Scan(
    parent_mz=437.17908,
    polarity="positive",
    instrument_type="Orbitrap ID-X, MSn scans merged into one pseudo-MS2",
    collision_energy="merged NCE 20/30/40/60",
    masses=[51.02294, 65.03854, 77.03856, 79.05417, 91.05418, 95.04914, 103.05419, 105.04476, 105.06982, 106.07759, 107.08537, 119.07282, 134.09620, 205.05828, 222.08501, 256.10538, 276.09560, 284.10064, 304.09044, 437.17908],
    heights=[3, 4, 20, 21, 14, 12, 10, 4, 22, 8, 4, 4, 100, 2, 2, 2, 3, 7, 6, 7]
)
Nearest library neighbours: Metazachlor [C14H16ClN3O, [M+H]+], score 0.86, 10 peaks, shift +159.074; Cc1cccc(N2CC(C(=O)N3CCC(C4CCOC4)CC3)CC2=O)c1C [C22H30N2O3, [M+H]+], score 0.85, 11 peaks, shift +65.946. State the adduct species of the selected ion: [M+H]+. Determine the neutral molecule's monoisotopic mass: 436.1722. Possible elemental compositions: C17H28F4O8 (-0.5 ppm), C21H23F3N4O3 (-1.0 ppm), C13H34Cl2N8S2 (-1.6 ppm), C15H33O12P (+1.9 ppm), C22H28O9 (-3.5 ppm); 98 CHNOPSFCl formulas within 5 ppm. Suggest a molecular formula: C21H23F3N4O3. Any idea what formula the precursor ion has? C21H24F3N4O3+. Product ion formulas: 304.09044 C12H13F3N3O3+, 134.09620 C9H12N+, 105.06982 C8H9+, 105.04476 C6H5N2+, 103.05419 C8H7+, 95.04914 C6H7O+, 91.05418 C7H7+, 77.03856 C6H5+. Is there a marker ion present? 77.03856 = phenyl. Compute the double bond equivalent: 11. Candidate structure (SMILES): Cc1ccc(N2CC(C(=O)N3CCC(c4nnc(C(F)(F)F)o4)CC3)CC2=O)cc1C.
